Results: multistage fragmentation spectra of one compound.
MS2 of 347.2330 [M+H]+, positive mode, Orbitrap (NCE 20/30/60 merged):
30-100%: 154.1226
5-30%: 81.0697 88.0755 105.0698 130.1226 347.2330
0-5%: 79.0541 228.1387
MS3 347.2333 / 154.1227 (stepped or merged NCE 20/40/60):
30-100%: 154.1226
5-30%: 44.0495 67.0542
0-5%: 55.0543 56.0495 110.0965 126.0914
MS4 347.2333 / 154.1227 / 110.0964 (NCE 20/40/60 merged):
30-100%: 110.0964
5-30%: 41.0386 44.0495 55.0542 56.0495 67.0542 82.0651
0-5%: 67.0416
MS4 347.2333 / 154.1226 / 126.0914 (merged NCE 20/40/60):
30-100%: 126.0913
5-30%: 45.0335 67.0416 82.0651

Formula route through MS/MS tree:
C20H31N2O3+, minus C11H15NO2 gives C9H16NO+, minus C2H4O gives C7H12N+
C20H31N2O3+, minus C11H15NO2 gives C9H16NO+, minus C2H4 gives C7H12NO+
FORMULA	C20H30N2O3
SMILES	COCc1cccc(CNC(=O)CC2(N3CCOCC3)CCCC2)c1
